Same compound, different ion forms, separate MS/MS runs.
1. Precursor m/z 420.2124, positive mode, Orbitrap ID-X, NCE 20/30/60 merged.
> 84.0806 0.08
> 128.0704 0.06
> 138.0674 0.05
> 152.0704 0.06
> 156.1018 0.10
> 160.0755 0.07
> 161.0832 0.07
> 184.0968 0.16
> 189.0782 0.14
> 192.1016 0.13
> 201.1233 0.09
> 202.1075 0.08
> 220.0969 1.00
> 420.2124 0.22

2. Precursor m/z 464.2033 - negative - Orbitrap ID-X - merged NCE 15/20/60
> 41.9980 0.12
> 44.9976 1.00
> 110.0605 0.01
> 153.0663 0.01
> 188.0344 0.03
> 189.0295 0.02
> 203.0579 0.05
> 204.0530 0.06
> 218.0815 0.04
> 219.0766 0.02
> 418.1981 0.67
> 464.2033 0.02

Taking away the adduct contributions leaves 419.2051 from 420.2124 as [M+H]+; 419.2051 from 464.2033 as [M+HCOO]-.
formula: C21H29N3O6
fragments: from the [M+H]+ precursor, 220.0969 C12H14NO3+, 192.1016 C11H14NO2+, 189.0782 C11H11NO2+, 184.0968 C9H14NO3+, 156.1018 C8H14NO2+
smiles: CCOC(=O)C1CCN(C(=O)NC2CC(=O)N(c3ccc(OC)c(OC)c3)C2)CC1
